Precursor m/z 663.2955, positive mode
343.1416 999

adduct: [2M+Na]+
neutral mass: 320.1525
formula: C20H20N2O2
fragments: 343.1416 C20H20N2NaO2+
instrument: Bruker timsTOF Pro 2
collision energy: 60 eV
ccs: 262.0
